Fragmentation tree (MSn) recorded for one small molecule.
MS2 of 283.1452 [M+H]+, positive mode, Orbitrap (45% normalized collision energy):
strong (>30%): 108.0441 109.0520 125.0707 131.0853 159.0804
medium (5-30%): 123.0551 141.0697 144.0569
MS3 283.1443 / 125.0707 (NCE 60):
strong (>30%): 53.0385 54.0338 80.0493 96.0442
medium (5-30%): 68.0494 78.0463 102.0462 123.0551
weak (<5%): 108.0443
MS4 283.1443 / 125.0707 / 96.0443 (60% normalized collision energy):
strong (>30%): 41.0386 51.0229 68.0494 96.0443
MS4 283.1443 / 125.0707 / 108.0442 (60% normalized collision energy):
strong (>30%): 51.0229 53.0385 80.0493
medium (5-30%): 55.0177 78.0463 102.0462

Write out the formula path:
C17H19N2O2+, minus C11H10O gives C6H9N2O+, minus CH3N gives C5H6NO+
C17H19N2O2+, minus C11H10O gives C6H9N2O+, minus H3N gives C6H6NO+
Neutral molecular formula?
C17H18N2O2
Resolved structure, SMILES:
c1ncc(O)cc1CNC(=O)C1CC1(C)c1ccccc1
